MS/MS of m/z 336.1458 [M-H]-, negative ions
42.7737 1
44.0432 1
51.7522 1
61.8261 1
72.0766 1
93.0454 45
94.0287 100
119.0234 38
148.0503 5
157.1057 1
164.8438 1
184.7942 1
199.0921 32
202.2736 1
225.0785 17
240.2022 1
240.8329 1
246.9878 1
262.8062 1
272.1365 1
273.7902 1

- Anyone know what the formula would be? C18H19N5O2
- Structure, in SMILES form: CC(C)(C)c1cc(NC(=O)c2ccc(O)nc2)n(-c2ccccn2)n1
- Name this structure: N-[3-tert-butyl-1-(pyridin-2-yl)-1H-pyrazol-5-yl]-6-hydroxypyridine-3-carboxamide
- Instrument: Bruker timsTOF Pro 2
- Which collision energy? 60 eV
- CCS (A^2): 210.1
